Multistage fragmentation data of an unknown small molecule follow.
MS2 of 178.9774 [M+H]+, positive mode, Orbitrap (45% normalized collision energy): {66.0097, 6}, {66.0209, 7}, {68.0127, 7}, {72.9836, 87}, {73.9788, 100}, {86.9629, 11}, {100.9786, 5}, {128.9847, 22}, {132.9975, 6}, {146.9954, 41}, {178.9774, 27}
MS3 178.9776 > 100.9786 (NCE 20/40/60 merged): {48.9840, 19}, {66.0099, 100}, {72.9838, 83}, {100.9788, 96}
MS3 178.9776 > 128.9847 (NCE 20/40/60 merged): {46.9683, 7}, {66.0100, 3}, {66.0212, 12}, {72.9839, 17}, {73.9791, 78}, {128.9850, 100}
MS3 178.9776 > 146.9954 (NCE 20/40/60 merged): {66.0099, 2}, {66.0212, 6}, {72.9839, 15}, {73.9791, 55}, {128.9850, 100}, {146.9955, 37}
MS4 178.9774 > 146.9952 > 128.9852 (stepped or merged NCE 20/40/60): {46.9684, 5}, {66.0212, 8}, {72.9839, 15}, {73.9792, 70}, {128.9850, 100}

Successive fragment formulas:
C5H5Cl2N2O+ -(CH3Cl)-> C4H2ClN2O+
Top-ranked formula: C5H4Cl2N2O. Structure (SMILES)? COc1cc(Cl)nnc1Cl. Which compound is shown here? 3,6-dichloro-4-methoxypyridazine.
